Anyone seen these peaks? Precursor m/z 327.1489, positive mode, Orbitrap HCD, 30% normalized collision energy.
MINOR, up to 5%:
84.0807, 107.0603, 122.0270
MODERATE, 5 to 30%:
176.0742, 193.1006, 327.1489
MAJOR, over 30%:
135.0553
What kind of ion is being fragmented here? [M+H]+. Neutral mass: 326.1413. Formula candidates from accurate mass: C15H28Cl2O3 (+0.2 ppm), C14H28ClO4P (+0.8 ppm), C14H22N4O3S (+1.1 ppm), C12H27N2O4PS (-4.0 ppm), C13H27ClN2O3S (-4.5 ppm); 22 CHNOPSFCl formulas within 5 ppm. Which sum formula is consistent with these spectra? C14H22N4O3S. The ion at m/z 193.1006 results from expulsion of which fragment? C7H6N2O. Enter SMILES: CCc1ncncc1C(=O)NC1CCN(S(=O)(=O)CC)CC1.
